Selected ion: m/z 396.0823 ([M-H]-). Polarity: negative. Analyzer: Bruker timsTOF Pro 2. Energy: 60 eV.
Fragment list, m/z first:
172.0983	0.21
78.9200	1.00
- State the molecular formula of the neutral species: C18H24BrNO4
- What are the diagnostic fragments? 78.9200 = bromide
- Propose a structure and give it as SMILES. Cc1cc(CCC(=O)N(CCC(=O)O)C2CCOCC2)ccc1Br
